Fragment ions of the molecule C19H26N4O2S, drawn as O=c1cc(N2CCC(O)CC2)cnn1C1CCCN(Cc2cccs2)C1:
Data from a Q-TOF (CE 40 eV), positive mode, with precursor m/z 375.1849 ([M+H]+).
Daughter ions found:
97.012 (100.0) C5H5S+; 180.085 (61.4) C10H14NS+; 196.109 (6.2) C9H14N3O2+; 277.167 (2.2) C14H21N4O2+; 375.186 (3.8) C19H27N4O2S+
